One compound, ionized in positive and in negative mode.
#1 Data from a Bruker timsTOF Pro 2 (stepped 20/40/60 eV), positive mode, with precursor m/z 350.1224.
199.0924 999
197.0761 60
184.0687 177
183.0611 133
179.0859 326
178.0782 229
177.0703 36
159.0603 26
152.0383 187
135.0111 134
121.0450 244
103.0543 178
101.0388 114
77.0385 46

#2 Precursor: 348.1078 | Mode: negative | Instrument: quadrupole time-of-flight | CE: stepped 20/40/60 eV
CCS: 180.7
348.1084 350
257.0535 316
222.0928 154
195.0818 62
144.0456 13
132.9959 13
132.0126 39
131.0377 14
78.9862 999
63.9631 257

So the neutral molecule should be 349.1151 from 350.1224 as [M+H]+; 349.1151 from 348.1078 as [M-H]-.
formula: C18H20FNO3S
fragments: from the [M+H]+ precursor, 199.0924 C14H12F+; 179.0859 C14H11+; 178.0782 C14H10+; 152.0383 C4H10NO3S+; 121.0450 C8H6F+
smiles: CS(=O)(=O)CCC(=O)NC(Cc1ccccc1)c1ccccc1F
